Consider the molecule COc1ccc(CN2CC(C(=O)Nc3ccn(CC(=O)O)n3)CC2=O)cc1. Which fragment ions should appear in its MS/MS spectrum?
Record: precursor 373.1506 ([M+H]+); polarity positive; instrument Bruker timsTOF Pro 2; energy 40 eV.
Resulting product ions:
mz <- c(91.0545, 121.0649, 190.0616, 208.0726, 219.0880, 236.0671)
height <- c(2, 100, 12, 3, 2, 7)
assignment <- c("C7H7+", "C8H9O+", "C9H8N3O2+", "C9H10N3O3+", "C10H11N4O2+", "C10H10N3O4+")
CCS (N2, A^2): 185.8
